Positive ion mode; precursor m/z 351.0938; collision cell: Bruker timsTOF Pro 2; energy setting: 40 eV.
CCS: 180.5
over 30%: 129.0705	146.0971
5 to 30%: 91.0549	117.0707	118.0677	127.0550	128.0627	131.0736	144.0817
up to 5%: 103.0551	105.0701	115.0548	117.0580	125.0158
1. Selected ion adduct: [M+H]+
2. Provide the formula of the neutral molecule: C17H19ClN2O2S
3. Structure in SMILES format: Cc1ccc(Cl)c(S(=O)(=O)NC2CNCC2c2ccccc2)c1
